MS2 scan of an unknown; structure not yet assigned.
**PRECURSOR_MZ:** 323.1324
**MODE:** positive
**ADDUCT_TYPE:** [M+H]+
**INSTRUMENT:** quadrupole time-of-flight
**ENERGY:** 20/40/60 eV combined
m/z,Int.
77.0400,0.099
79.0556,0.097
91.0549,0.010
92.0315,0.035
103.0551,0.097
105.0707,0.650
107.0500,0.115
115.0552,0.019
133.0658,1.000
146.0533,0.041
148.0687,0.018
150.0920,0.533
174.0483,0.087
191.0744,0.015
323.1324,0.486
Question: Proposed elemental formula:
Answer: C15H16F2N4O2
Question: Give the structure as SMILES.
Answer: C(C(F)F)n1cc(NC(=O)NC2COc3ccccc3C2)cn1
